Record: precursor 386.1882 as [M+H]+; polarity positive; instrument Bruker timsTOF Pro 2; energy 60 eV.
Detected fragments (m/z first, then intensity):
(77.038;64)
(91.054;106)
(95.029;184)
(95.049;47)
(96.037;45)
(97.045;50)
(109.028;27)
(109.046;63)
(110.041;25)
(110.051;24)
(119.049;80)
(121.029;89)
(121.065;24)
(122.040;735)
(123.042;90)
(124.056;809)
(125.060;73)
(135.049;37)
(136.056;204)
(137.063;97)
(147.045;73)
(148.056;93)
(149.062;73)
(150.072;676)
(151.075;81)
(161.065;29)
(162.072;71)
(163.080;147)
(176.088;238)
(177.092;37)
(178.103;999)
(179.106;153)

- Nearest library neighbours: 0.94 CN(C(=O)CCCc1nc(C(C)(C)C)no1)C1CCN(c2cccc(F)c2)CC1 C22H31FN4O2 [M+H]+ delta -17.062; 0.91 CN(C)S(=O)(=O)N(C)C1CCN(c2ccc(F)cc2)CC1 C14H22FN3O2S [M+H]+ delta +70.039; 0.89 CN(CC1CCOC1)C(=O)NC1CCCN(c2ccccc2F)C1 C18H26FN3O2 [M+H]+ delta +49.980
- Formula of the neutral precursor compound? C21H24FN3O3
- Annotate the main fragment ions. 178.103 C11H13FN+, 176.088 C11H11FN+, 163.080 C10H10FN+, 150.072 C9H9FN+, 136.056 C8H7FN+, 124.056 C7H7FN+, 122.040 C7H5FN+, 95.029 C6H4F+
- Which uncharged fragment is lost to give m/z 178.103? C10H12N2O3
- Can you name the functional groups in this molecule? aniline nitrogen; urea; benzene ring; piperidine; aryl fluoride
- Annotated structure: O=C(NCC1COc2ccccc2O1)NC1CCN(c2ccc(F)cc2)CC1
